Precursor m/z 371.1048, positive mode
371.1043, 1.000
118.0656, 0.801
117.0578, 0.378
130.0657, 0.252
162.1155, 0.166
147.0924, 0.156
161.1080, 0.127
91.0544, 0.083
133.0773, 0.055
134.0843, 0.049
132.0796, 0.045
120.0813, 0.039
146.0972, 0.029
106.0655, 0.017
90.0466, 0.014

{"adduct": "[M+H]+", "formula": "C17H17F3N2O2S", "fragments": "162.1155 C10H14N2+, 118.0656 C8H8N+, 117.0578 C8H7N+", "diagnostic_ions": "91.0544 = benzyl/tropylium", "groups": "tertiary amine, aniline nitrogen, sulfonamide, benzene ring, trifluoromethyl", "smiles": "c1cccc(S(=O)(=O)N2CCN(C)Cc3ccccc32)c1C(F)(F)F", "instrument": "Bruker timsTOF Pro 2", "collision_energy": "20/40/60 eV combined", "ccs": "171.1"}
